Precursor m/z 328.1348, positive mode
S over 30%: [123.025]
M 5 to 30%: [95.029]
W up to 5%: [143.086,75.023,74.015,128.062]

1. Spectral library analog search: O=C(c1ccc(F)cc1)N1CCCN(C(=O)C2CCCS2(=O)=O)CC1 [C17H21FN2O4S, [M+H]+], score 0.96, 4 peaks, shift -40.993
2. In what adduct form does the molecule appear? [M+H]+
3. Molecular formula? C19H18FNO3
4. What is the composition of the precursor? C19H19FNO3+
5. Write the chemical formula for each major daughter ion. 123.025 C7H4FO+, 95.029 C6H4F+
6. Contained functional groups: carboxylic acid, amide, benzene ring, piperidine, aryl fluoride
7. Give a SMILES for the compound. c1ccc(C(=O)O)c(C2CCN(C(=O)c3ccc(F)cc3)CC2)c1
8. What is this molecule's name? 2-[1-(4-fluorobenzoyl)piperidin-4-yl]benzoic acid
9. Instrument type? Bruker timsTOF Pro 2
10. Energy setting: 40 eV
11. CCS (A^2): 177.1
